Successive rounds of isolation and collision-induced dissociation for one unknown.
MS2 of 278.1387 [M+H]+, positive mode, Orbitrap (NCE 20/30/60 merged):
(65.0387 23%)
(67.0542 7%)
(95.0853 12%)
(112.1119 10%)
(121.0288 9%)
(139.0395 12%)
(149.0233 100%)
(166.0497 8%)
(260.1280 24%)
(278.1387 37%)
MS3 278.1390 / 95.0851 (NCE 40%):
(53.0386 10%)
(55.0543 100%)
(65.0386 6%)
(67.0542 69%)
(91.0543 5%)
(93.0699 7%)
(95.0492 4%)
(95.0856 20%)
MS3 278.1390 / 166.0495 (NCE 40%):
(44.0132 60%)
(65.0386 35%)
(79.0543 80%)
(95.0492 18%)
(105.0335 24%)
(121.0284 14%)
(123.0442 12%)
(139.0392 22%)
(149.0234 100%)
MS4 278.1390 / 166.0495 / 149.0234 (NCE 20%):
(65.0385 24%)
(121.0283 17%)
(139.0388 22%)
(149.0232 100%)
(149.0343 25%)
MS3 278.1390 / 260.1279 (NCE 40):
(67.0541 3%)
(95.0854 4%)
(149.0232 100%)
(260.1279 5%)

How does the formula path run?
C15H20NO4+, minus C8H9NO4 gives C7H11+
C15H20NO4+, minus C7H12O gives C8H8NO3+, minus H3N gives C8H5O3+
C15H20NO4+, minus H2O gives C15H18NO3+
Q: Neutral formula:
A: C15H19NO4
Q: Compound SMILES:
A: O=C(O)c1ccc(C(=O)N2CCCC2CCCO)cc1
